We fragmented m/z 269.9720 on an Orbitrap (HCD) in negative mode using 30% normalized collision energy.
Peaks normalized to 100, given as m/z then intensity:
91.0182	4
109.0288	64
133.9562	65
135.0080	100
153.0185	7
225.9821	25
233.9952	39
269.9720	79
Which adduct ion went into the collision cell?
[M-H]-
Which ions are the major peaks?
233.9952 C11H5ClNO3-, 225.9821 C10H6Cl2NO-, 135.0080 C7H3O3-, 133.9562 C4H2Cl2N-, 109.0288 C6H5O2-, 91.0182 C6H3O-
The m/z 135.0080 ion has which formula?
C7H3O3-
State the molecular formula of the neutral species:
C11H7Cl2NO3
Chemical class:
Organooxygen compounds
Assigned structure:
O=C(c1cc(Cl)c(Cl)[nH]1)c1c(O)cccc1O
Compound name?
Pyoluteorin
Which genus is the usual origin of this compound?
Pseudomonas
